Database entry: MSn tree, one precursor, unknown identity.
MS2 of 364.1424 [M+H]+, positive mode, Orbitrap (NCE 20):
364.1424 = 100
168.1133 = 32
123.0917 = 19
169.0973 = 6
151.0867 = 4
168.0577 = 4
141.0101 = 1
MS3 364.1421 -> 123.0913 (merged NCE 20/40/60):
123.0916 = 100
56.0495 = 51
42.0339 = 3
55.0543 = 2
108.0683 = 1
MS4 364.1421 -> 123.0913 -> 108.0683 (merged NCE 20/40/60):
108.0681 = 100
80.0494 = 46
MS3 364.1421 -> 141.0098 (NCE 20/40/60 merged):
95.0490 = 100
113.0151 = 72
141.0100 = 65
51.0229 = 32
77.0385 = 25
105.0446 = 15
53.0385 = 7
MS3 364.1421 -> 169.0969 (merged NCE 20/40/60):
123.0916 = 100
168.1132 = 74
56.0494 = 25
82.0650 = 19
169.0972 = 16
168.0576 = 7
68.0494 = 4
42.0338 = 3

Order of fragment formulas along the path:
C18H23ClN3O3+ -(C11H12ClNO3)-> C7H11N2+ -(CH3)-> C6H8N2+
C18H23ClN3O3+ -(C11H17N3O2)-> C7H6ClO+
Predicted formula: C18H22ClN3O3. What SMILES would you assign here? CCC(NC(=O)Cc1c(C)nn(C)c1C)(C(=O)O)c1ccc(Cl)cc1.
